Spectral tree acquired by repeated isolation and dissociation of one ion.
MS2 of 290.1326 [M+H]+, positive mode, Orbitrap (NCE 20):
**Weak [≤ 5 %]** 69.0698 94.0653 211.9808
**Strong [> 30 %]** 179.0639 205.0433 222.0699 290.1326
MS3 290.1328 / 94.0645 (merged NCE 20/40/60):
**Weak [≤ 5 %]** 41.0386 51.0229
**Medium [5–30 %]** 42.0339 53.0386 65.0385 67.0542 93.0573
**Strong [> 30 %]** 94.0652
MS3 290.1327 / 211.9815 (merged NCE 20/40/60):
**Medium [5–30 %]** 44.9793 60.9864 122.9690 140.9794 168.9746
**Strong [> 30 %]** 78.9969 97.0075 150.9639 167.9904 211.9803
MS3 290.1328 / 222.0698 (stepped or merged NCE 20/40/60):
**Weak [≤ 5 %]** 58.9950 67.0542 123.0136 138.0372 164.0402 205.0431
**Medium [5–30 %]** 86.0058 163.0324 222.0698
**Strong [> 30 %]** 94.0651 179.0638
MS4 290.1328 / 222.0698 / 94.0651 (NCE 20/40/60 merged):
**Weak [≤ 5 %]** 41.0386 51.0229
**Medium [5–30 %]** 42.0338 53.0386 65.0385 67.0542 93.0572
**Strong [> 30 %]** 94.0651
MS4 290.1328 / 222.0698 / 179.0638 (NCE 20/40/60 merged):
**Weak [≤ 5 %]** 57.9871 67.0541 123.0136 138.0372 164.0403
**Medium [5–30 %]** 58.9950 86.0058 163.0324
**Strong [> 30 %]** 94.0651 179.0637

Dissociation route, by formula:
C15H20N3OS+, minus C9H12N2OS gives C6H8N+
C15H20N3OS+, minus C5H8 gives C10H12N3OS+, minus C4H4N2OS gives C6H8N+
C15H20N3OS+, minus C5H8 gives C10H12N3OS+, minus CHNO gives C9H11N2S+
FORMULA: C15H19N3OS
SMILES: Cc1cc(C(=O)NC2(C)CCC2)c(C)n1-c1nccs1
